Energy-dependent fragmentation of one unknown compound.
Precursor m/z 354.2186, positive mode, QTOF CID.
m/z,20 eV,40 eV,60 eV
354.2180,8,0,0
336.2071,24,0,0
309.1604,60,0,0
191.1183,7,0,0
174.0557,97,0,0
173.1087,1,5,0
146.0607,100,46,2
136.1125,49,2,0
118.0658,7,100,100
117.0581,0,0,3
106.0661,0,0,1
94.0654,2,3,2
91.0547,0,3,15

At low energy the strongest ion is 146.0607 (C9H8NO+), but at high energy 118.0658 (C8H8N+) outgrows it.
Question: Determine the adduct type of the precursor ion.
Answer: [M+H]+
Question: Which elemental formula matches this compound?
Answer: C21H27N3O2
Question: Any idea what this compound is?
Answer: 2-({2-[(dimethylcarbamoyl)methyl]phenyl}amino)-N-phenyl-N-(propan-2-yl)acetamide
Question: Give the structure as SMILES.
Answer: CC(C)N(C(=O)CNc1ccccc1CC(=O)N(C)C)c1ccccc1
